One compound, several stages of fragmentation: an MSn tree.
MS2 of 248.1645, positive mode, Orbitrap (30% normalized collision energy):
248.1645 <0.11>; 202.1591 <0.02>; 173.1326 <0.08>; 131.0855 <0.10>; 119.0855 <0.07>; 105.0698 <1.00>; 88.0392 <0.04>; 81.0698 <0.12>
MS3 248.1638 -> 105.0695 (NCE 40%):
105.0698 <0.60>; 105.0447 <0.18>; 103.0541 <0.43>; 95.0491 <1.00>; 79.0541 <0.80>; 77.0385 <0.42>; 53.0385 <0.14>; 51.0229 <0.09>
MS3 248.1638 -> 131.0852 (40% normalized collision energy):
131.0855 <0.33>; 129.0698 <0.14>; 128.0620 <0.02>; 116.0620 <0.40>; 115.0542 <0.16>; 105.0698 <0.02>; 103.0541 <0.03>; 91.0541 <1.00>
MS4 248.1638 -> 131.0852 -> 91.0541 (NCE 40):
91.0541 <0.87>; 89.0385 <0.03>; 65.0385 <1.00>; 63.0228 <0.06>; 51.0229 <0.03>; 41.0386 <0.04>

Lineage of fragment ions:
C15H22NO2+ -(C7H13NO2)-> C8H9+
C15H22NO2+ -(C5H11NO2)-> C10H11+ -(C3H4)-> C7H7+
adduct	[M+H]+
formula	C15H21NO2
smiles	C1CCN(CC(=O)O)C(c2ccc(C)cc2)C1C
